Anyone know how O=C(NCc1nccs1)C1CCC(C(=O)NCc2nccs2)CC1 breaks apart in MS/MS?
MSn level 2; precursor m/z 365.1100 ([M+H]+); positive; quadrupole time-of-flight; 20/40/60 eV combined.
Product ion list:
79.0548 (10), 81.0704 (44), 86.0065 (3), 98.0065 (73), 109.0653 (4), 115.0332 (93), 205.0801 (6), 223.0907 (100), 251.0856 (44), 347.1004 (10), 365.1106 (36)
